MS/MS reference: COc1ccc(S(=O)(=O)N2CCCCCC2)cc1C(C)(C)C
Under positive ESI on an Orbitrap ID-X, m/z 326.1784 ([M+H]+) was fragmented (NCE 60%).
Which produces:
intense [>30%]: 57.0696 70.0648 91.0539 98.0962 105.0696. moderate [5-30%]: 44.0493 55.0540 56.0492 79.0539 93.0696 107.0489 131.0855 133.1011 151.1117 179.1070.
